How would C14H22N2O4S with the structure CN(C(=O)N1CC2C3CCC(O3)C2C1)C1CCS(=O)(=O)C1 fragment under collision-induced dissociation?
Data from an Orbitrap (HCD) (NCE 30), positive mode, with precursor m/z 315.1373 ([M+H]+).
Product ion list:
mz <- c(79.0542, 95.0855, 105.0699, 119.0162, 138.0915, 166.0864, 176.0378, 184.0970)
abundance <- c(15, 21, 3, 4, 7, 100, 6, 23)
label <- c("C6H7+", "C7H11+", "C8H9+", "C4H7O2S+", "C8H12NO+", "C9H12NO2+", "C6H10NO3S+", NA)
